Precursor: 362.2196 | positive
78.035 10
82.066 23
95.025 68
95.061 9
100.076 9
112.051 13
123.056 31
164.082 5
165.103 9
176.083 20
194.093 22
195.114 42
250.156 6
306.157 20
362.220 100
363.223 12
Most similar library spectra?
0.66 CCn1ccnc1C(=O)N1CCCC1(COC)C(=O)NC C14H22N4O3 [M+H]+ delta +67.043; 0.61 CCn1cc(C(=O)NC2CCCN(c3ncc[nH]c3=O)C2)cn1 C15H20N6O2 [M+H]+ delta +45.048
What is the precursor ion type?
[M+H]+
Deduce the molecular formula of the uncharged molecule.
C18H27N5O3
Moieties:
amide, pyrazole
Enter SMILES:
CC(C)Cn1nccc1C(=O)NC1(c2nc(C(C)C)no2)CCOCC1
Which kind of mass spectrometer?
Bruker timsTOF Pro 2
CE:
20/40/60 eV combined
CCS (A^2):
192.6
